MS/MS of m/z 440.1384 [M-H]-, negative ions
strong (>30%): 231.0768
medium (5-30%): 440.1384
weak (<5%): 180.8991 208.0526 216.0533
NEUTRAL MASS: 441.1455
FORMULA: C23H24ClN3O4
FRAGMENTS: 231.0768 C12H11N2O3-
SMILES: COc1ccc(-c2ccc(=O)n(CCCC(=O)Nc3cccc(Cl)c3C)n2)cc1OC
INSTRUMENT: Orbitrap ID-X
COLLISION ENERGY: NCE 20
